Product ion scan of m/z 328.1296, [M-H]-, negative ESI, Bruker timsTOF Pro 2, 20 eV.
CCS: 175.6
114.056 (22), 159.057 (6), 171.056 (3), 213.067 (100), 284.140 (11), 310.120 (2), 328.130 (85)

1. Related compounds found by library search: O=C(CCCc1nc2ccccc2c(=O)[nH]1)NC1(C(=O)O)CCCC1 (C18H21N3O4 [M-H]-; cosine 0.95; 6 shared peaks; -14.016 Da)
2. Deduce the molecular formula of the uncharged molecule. C17H19N3O4
3. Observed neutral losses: CO2 (carbon dioxide) to 284.140
4. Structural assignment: O=C(O)C1CCCN1C(=O)CCCc1nc2ccccc2c(=O)[nH]1
